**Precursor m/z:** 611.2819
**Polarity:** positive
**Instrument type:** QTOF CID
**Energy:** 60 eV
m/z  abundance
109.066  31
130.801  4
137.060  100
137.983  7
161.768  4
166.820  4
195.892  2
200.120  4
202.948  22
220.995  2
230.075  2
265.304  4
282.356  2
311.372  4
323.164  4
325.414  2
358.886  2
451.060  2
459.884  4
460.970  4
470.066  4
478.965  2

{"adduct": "[2M+H]+", "formula": "C15H19N3O4", "smiles": "CCCc1occc1C(=O)N1CCCC(c2n[nH]c(=O)o2)C1"}
